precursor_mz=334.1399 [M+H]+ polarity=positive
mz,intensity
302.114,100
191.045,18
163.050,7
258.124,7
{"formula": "C16H19N3O5", "precursor_ion": "C16H20N3O5+", "fragments": "302.114 C15H16N3O4+; 191.045 C9H7N2O3+; 163.050 C8H7N2O2+", "groups": "amide, methoxy, carbamate, piperidine, furan", "smiles": "COC(=O)N1CCC(CNC(=O)c2cc(-c3ccco3)on2)CC1", "instrument": "Orbitrap ID-X", "collision_energy": "20% (normalized)"}
